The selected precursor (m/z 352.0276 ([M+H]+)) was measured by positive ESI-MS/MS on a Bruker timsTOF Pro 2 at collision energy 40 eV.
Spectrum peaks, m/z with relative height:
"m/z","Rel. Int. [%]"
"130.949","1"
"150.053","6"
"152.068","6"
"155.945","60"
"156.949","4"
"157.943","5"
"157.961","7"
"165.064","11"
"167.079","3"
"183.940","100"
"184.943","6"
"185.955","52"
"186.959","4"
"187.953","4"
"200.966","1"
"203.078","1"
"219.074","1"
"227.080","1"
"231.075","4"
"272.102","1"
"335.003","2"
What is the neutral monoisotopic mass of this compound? 351.0194. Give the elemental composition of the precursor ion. C12H14BrF3N3O+. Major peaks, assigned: 231.075 C10H10F3N2O+, 185.955 C6H5BrNO+, 183.940 C6H3BrNO+, 165.064 C6H8F3N2+, 155.945 C5H3BrN+, 152.068 C6H9F3N+, 150.053 C6H7F3N+. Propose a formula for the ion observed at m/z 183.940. C6H3BrNO+. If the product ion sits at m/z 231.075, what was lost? C2H4BrN. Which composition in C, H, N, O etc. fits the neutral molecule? C12H13BrF3N3O. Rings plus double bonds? 6. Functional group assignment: amide, primary amine, pyridine, piperidine, trifluoromethyl, aryl bromide. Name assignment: 1-(5-bromopyridine-3-carbonyl)-6-(trifluoromethyl)piperidin-3-amine. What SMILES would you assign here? C1CC(N)CN(C(=O)c2cncc(Br)c2)C1C(F)(F)F.
